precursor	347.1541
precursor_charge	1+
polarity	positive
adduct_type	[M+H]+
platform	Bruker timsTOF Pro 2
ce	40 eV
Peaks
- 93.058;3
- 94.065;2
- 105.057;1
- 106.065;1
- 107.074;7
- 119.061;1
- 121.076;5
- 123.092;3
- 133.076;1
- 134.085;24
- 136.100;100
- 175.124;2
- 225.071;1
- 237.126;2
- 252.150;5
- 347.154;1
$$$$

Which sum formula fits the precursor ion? C17H23N4O2S+. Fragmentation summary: 252.150 C16H18N3+; 136.100 C8H12N2+; 134.085 C8H10N2+; 121.076 C7H9N2+; 93.058 C6H7N+. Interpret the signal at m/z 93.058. C6H7N+. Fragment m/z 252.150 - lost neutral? CH5NO2S. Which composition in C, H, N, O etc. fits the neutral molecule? C17H22N4O2S. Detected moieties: aniline nitrogen; sulfonamide; benzene ring; pyridine. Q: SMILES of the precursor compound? C1Cc2ccc(S(=O)(=O)NC)cc2N1Cc1ccnc(N(C)C)c1.
